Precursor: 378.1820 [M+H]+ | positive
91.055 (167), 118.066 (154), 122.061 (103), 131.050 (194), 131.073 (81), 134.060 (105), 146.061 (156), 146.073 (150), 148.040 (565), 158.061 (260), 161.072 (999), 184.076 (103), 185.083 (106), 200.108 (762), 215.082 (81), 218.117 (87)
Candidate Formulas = C15H23N9OS (+0.3 ppm), C15H28F4NO3P (+1.1 ppm), C22H23N3O3 (+2.1 ppm), C19H24F5NO (-8.2 ppm), C20H22F3N3O (+8.6 ppm); 73 CHNOPSFCl formulas within 10 ppm
Formula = C22H23N3O3
Precursor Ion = C22H24N3O3+
Fragments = 200.108 C13H14NO+; 161.072 C9H9N2O+; 158.061 C10H8NO+; 148.040 C8H6NO2+; 131.050 C9H7O+
Rdbe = 13
Smiles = Cc1cccc2c(=O)n(CCC(=O)Nc3cccc4c3OC(C)(C)C4)cnc12
Name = N-(2,2-dimethyl-2,3-dihydro-1-benzofuran-7-yl)-3-(8-methyl-4-oxo-3,4-dihydroquinazolin-3-yl)propanamide
Instrument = Bruker timsTOF Pro 2
Collision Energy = 60 eV
Ccs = 197.4
